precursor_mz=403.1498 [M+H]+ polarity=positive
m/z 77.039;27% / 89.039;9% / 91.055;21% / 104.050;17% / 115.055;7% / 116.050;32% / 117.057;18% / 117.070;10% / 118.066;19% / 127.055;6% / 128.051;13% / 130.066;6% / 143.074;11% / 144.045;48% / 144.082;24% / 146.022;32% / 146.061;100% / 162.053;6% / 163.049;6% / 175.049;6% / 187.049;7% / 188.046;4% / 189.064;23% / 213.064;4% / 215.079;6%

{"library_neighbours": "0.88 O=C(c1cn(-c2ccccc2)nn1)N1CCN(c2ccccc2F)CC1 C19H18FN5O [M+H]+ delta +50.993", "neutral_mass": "402.1416", "formula": "C19H17F3N6O", "fragments": "215.079 C10H10F3N2+, 189.064 C8H8F3N2+, 187.049 C8H6F3N2+, 175.049 C7H6F3N2+, 163.049 C6H6F3N2+, 146.022 C6H3F3N+, 104.050 C7H6N+, 77.039 C6H5+", "groups": "amide, benzene ring, pyridine, piperazine, trifluoromethyl", "smiles": "n1(-c2ccccc2)cc(C(=O)N2CCN(c3ccc(C(F)(F)F)cn3)CC2)nn1", "instrument": "Bruker timsTOF Pro 2", "collision_energy": "60 eV", "ccs": "190.4"}
